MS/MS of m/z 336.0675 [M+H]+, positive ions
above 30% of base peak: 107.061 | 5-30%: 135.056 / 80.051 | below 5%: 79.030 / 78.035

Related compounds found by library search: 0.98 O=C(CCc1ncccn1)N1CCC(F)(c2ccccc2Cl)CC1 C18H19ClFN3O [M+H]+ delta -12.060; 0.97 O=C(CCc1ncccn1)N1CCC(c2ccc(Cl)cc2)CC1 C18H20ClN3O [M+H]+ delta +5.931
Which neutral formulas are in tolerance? C14H13F4NO2S (-0.3 ppm), C16H15Cl2N3O (+3.0 ppm), C9H16F2NO8P (+6.2 ppm); 91 CHNOPSFCl formulas within 10 ppm
Neutral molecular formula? C16H15Cl2N3O
Precursor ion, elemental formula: C16H16Cl2N3O+
m/z 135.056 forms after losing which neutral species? C9H9Cl2N
Tentative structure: O=C(CCc1ncccn1)N1CCc2c(Cl)cc(Cl)cc2C1
Proposed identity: 1-(5,7-dichloro-1,2,3,4-tetrahydroisoquinolin-2-yl)-3-(pyrimidin-2-yl)propan-1-one
MS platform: Bruker timsTOF Pro 2
CE: 60 eV
Collision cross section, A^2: 178.7
